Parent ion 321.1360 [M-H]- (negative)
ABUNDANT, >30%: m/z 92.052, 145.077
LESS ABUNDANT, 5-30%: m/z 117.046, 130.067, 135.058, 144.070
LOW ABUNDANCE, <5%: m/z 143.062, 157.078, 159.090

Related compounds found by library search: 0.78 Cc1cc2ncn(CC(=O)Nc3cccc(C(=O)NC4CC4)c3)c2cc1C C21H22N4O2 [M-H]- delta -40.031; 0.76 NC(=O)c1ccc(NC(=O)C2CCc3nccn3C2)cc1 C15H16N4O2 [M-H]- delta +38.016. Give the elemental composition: C18H18N4O2. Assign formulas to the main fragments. 157.078 C10H9N2-; 145.077 C9H9N2-; 144.070 C9H8N2-; 135.058 C7H7N2O-; 130.067 C9H8N-; 117.046 C7H5N2-; 92.052 C6H6N-. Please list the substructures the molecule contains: amide, benzene ring, imidazole. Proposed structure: Cc1cc2ncn(CC(=O)Nc3ccc(C(N)=O)cc3)c2cc1C. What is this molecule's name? 4-[2-(5,6-dimethyl-1H-1,3-benzodiazol-1-yl)acetamido]benzamide. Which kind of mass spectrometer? Bruker timsTOF Pro 2. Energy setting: 60 eV. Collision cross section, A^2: 186.4.
